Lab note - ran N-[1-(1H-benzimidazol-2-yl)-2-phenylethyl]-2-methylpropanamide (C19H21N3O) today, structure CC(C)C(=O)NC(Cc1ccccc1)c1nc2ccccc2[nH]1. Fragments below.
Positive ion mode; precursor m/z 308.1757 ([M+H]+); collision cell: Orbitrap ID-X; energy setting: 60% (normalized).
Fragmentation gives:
strong (>30%): 221.107 [C15H13N2+]
medium (5-30%): 92.049 [C6H6N+] 103.054 [C8H7+] 119.060 [C7H7N2+] 206.084 219.091 [C15H11N2+]
weak (<5%): 41.038 [C3H5+] 43.054 [C3H7+] 55.054 [C4H7+] 91.054 [C7H7+] 98.060 [C5H8NO+] 120.080 [C8H10N+] 146.071 [C8H8N3+] 220.099 [C15H12N2+]
